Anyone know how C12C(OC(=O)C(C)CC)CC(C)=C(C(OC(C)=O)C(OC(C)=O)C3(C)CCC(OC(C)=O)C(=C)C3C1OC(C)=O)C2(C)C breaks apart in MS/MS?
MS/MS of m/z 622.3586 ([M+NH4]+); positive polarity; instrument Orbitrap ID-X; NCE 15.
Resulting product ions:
m/z  height
263.1799  1.00
281.1908  0.86
383.2228  0.76
443.2437  0.55
323.2016  0.46
161.0963  0.38
341.2117  0.19
133.1014  0.17
401.2338  0.11
253.1956  0.07
119.0858  0.06
622.3600  0.06
173.1329  0.06
503.3008  0.06
221.1331  0.06
265.1595  0.05
